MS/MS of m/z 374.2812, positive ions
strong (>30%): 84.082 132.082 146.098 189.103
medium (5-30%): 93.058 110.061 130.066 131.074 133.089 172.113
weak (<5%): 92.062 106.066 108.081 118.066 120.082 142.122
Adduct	[M+H]+
Formula	C22H35N3O2
Fragments	189.103 C11H13N2O+; 132.082 C9H10N+; 84.082 C5H10N+
Smiles	CN(c1ccccc1)C1CCN(C(=O)NCC2CCOC2C(C)(C)C)CC1
Name	N-{[(2S,3R)-2-tert-butyloxolan-3-yl]methyl}-4-[methyl(phenyl)amino]piperidine-1-carboxamide
Instrument	Bruker timsTOF Pro 2
Collision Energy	60 eV
Ccs	189.0
